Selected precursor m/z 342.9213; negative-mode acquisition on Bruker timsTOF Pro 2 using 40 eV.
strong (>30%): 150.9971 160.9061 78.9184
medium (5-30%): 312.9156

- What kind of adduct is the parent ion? [M-H]-
- Precursor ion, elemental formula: C11H8BrN2O2S2-
- What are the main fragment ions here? 160.9061 C4H2BrS-; 150.9971 C6H3N2OS-; 78.9184 Br-
- Determine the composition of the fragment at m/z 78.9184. Br-
- Anyone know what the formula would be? C11H9BrN2O2S2
- Give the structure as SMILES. O=C(Nc1nc2c(s1)COCC2)c1sccc1Br
